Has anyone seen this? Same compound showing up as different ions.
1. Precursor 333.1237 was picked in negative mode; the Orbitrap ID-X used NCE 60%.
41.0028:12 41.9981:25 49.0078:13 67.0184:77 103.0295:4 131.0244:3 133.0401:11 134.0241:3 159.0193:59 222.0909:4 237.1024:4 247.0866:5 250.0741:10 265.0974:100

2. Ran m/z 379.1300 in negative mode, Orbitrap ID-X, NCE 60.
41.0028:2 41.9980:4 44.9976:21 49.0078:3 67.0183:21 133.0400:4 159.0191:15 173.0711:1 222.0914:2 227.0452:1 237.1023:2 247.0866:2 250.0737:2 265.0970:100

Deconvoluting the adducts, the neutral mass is 334.1310 from 333.1237 as [M-H]-; 334.1318 from 379.1300 as [M+HCOO]-.
Formula	C20H18N2O3
Fragments	from the [M-H]- precursor, 265.0974 C16H13N2O2-; 159.0193 C8H3N2O2-; 67.0184 C4H3O-; 49.0078 C4H-; 41.9981 CNO-
Smiles	c1ccc(NC(=O)c2ccco2)cc1NC(=O)c1ccc(CC)cc1
